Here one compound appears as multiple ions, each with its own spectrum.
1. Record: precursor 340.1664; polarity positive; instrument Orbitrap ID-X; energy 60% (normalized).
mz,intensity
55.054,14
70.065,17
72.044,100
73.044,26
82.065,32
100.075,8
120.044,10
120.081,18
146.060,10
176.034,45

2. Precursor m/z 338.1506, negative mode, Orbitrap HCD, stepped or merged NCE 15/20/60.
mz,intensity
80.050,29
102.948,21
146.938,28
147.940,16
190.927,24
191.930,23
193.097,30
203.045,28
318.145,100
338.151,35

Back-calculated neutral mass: 339.1591 from 340.1664 as [M+H]+, 339.1579 from 338.1506 as [M-H]-.
- Neutral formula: C16H22FN3O4
- Which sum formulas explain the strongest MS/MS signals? from the [M-H]- precursor, 318.145 C16H20N3O4-, 203.045 C10H7N2O3-, 193.097 C10H13N2O2-, 80.050 C5H6N-
- In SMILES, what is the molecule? COc1cc(C(=O)N(C)C)ccc1NC(=O)N1CCC(F)(CO)C1
